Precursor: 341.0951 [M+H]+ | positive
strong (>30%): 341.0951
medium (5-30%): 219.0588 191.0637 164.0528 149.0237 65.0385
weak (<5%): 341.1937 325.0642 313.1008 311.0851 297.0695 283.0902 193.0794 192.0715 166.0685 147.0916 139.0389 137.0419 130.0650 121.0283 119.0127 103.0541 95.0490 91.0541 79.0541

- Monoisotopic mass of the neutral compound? 340.0882
- Formula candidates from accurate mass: C9H20Cl2F2N4O3 (-0.7 ppm), C18H16N2O3S (-1.0 ppm), C12H18ClF5O3 (+4.0 ppm); 48 CHNOPSFCl formulas within 5 ppm
- Composition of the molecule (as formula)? C18H16N2O3S
- Assigned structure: Cc1nc2sc(C(=O)c3ccc4c(c3)OCO4)c(N)c2c(C)c1C
- Which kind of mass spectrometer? Orbitrap ID-X, MSn scans merged into one pseudo-MS2
- Energy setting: stepped or merged NCE 20/40/60
